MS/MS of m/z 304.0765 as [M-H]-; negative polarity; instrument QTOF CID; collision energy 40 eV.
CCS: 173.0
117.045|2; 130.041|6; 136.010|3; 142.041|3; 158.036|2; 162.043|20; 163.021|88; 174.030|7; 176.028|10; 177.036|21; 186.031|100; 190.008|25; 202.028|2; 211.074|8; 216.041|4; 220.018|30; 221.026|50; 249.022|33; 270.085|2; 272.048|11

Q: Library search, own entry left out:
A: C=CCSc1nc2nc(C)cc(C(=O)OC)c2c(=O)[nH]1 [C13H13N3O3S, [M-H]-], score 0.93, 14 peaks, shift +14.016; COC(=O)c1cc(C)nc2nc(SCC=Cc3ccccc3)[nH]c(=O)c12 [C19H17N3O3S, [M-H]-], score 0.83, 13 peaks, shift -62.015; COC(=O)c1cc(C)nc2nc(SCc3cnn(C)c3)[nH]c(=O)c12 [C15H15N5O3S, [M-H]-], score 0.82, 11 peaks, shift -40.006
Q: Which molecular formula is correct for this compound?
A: C14H15N3O3S
Q: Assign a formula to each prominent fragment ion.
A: 249.022 C10H7N3O3S-, 220.018 C9H6N3O2S-, 186.031 C9H4N3O2-
Q: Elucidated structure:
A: C=C(C)CSc1nc2nc(C)cc(C(=O)OC)c2c(=O)[nH]1
Q: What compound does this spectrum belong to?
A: methyl 7-methyl-2-[(2-methylprop-2-en-1-yl)sulfanyl]-4-oxo-3H,4H-pyrido[2,3-d]pyrimidine-5-carboxylate
